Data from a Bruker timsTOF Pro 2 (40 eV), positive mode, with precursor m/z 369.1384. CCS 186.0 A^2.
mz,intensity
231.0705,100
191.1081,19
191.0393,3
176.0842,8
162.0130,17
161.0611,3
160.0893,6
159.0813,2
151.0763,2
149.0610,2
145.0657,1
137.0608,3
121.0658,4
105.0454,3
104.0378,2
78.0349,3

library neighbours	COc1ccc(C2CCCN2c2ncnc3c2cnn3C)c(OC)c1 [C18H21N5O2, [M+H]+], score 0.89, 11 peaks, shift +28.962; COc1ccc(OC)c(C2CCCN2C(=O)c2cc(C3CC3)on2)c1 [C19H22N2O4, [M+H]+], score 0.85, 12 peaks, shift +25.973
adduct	[M+H]+
neutral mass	368.1307
formula	C19H20N4O2S
fragments	231.0705 C11H11N4S+; 191.1081 C12H15O2+; 162.0130 C7H4N3S+; 137.0608 C8H9O2+; 121.0658 C8H9O+
smiles	C1CCN(c2nnc(-c3ccccn3)s2)C1c1ccc(OC)cc1OC
